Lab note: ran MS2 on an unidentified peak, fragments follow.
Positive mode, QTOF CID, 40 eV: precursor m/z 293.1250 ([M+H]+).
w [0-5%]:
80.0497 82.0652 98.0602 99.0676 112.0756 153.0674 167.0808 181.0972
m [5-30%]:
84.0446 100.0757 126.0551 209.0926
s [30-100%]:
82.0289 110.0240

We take [M+H]+, so the intact neutral weighs 293.1250 - 1.0073 = 292.1177 Da.
Candidates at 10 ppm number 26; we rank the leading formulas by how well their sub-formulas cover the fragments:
C13H16N4O4 +1.9 ppm, 100%
C8H17ClN8O2 +4.9 ppm, 100%
C12H19F2N2O2P +8.6 ppm, 100%
C11H13FN8O -6.5 ppm, 99%
Fragment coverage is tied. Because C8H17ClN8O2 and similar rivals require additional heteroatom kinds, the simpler C13H16N4O4 is chosen (+1.9 ppm; RDBE 8).
Explaining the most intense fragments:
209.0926 C10H13N2O3+, loss of C3H4N2O
126.0551 C6H8NO2+, loss of C7H9N3O2
110.0240 C5H4NO2+, loss of C8H13N3O2
100.0757 C5H10NO+, loss of C8H7N3O3; methylene-morpholinium
84.0446 C4H6NO+, loss of C9H11N3O3
82.0652 C5H8N+, loss of C8H9N3O4
82.0289 C4H4NO+, loss of C9H13N3O3
Assigned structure Cc1cc(C(=O)N2CCOC(C)C2c2nc(C)no2)on1; molecular formula C13H16N4O4.
